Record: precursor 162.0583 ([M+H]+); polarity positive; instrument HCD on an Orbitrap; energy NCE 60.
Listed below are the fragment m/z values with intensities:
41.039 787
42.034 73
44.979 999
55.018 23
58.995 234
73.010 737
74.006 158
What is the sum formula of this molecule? C6H11NO2S. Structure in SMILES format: C=CCSCC(N)C(=O)O. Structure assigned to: S-allyl-L-cysteine. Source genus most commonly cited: Allium.
